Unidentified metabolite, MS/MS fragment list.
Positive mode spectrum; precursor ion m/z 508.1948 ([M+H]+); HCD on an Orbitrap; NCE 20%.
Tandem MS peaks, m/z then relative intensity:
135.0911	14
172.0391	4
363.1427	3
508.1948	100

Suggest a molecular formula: C27H24F3N5O2. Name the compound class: Benzene and substituted derivatives / Anilides. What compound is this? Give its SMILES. O=C(Nc1cc(C(F)(F)F)ccc1N1CCN(Cc2ccccn2)CC1)c1ccc(-c2ccncc2)o1. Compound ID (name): SPHINX31.
